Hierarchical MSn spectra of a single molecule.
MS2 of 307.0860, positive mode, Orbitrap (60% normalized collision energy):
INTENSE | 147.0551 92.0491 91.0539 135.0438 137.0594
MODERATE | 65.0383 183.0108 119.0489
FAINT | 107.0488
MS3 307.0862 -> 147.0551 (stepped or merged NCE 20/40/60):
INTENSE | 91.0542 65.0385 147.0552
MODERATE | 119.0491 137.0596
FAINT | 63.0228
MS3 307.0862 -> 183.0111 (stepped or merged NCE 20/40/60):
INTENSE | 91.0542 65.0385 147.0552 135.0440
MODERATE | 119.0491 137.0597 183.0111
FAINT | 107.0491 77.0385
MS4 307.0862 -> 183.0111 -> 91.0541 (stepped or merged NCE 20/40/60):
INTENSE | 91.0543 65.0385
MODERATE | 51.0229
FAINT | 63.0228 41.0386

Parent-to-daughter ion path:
C13H15N4O3S+ -(C5H8N4)-> C8H7O3S+ -(CO3S)-> C7H7+
Adduct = [M+H]+
Formula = C13H14N4O3S
Smiles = O=S(=O)(c1ccc2c(c1)CCO2)N1CC(n2nccn2)C1
